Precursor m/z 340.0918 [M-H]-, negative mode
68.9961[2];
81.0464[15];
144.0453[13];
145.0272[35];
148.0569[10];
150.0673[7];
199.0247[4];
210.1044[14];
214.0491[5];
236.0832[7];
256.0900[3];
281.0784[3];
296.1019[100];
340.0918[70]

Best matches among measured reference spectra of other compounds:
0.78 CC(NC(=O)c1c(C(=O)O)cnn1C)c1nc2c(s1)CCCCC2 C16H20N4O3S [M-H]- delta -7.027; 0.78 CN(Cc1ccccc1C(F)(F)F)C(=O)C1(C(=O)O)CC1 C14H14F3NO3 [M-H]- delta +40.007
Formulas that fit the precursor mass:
C15H14F3N3O3 (+1.0 ppm), C10H12FN9O4 (-1.6 ppm), C14H19ClF3NO3 (-4.3 ppm), C13H22ClFNO4P (+9.3 ppm); 80 CHNOPSFCl formulas within 10 ppm
Identify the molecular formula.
C15H14F3N3O3
Parent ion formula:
C15H13F3N3O3-
Which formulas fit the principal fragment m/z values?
296.1019 C14H13F3N3O-; 148.0569 C9H7FN-; 145.0272 C7H4F3-; 144.0453 C9H6NO-; 81.0464 C4H5N2-
Neutral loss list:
CO2 (carbon dioxide) to 296.1019
2D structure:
n1(C)ncc(C(=O)O)c1C(=O)NC(C)c1ccccc1C(F)(F)F
What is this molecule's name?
1-methyl-5-({1-[2-(trifluoromethyl)phenyl]ethyl}carbamoyl)-1H-pyrazole-4-carboxylic acid
Instrument:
Bruker timsTOF Pro 2
Collision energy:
stepped 20/40/60 eV
Collision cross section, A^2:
174.3
